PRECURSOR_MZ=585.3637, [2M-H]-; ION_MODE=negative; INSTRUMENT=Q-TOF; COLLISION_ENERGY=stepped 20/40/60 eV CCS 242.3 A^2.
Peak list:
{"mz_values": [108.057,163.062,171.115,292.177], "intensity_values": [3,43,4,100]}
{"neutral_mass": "293.1852", "formula": "C14H23N5O2", "smiles": "COC1(C)CCCN(C(=O)NCc2nc(C3CC3)n[nH]2)C1", "name": "N-[(3-cyclopropyl-1H-1,2,4-triazol-5-yl)methyl]-3-methoxy-3-methylpiperidine-1-carboxamide"}
